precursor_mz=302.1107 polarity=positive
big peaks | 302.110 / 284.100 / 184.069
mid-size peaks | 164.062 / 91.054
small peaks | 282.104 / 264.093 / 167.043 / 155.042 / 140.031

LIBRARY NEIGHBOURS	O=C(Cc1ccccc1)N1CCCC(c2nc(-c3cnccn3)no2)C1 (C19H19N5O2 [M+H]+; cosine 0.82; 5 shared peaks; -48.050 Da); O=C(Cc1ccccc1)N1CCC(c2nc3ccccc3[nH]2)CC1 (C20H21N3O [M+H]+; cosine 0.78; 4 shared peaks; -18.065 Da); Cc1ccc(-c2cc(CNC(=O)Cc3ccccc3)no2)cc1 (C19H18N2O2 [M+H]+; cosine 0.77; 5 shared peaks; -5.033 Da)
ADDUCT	[M+H]+
FORMULA	C16H13F2N3O
FRAGMENTS	284.100 C16H12F2N3+, 282.104 C16H13FN3O+, 184.069 C8H8F2N3+, 164.062 C8H7FN3+, 140.031 C7H4F2N+, 91.054 C7H7+
GROUPS	aniline nitrogen, benzene ring, aryl fluoride
SMILES	Fc1ccc(NCc2noc(Cc3ccccc3)n2)cc1F
INSTRUMENT	Bruker timsTOF Pro 2
COLLISION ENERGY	20 eV
CCS	170.2
